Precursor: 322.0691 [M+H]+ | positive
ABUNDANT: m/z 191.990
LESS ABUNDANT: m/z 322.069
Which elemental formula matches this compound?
C14H15N3O2S2
Precursor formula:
C14H16N3O2S2+
Annotated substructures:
sulfonamide, benzene ring, thiazole
Connectivity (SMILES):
NS(=O)(=O)c1cnc(N2CC=C(c3ccccc3)CC2)s1
Which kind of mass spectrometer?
Bruker timsTOF Pro 2
Which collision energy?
20 eV
